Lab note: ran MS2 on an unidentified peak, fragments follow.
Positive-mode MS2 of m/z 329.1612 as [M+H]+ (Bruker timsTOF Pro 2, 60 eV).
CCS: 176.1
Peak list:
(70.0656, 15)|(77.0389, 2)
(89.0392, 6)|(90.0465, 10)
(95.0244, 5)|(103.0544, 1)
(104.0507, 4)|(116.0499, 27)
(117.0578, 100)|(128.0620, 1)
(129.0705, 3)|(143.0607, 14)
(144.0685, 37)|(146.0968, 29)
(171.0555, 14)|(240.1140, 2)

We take [M+H]+, so the intact neutral weighs 329.1612 - 1.0073 = 328.1539 Da.
Mass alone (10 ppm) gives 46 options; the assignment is C17H20N4O3, error +1.2 ppm, RDBE 10.
Product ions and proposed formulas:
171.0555 C10H7N2O+, loss of C7H14N2O2
144.0685 C9H8N2+, loss of C8H13N2O3
143.0607 C9H7N2+, loss of C8H14N2O3
95.0244 C4H3N2O+, loss of C13H18N2O2
70.0656 C4H8N+, loss of C13H13N3O3; pyrrolinium (proline/pyrrolidine immonium)
Structural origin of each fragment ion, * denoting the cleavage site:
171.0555 *C(=O)c1cncn1-c1ccccc1
144.0685 *c1cncn1-c1ccccc1
143.0607 *c1cncn1-c1ccccc1
95.0244 *C(=O)c1cncn1*
Structure: CON(C)C(=O)C1CCCN1C(=O)c1cncn1-c1ccccc1 (C17H20N4O3).
